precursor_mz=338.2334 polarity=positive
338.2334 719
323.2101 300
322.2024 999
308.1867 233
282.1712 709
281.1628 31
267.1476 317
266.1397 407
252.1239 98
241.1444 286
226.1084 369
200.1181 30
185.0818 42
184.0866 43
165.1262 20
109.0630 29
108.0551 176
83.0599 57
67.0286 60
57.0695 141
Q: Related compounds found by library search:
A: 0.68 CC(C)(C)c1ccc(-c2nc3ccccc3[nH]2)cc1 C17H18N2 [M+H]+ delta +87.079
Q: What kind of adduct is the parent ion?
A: [M+H]+
Q: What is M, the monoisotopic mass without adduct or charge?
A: 337.2266
Q: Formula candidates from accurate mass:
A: C20H27N5 (-1.5 ppm), C19H31NO4 (+2.4 ppm), C17H36FNS2 (-3.5 ppm); 8 CHNOPSFCl formulas within 5 ppm
Q: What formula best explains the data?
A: C20H27N5
Q: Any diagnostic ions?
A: 57.0695 = butyl cation
Q: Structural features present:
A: benzene ring, pyrimidine
Q: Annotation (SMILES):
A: CCCCNc1cc(C)nc2nc(-c3ccc(C(C)(C)C)cc3)nn12
Q: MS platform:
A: Orbitrap ID-X
Q: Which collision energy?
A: NCE 60
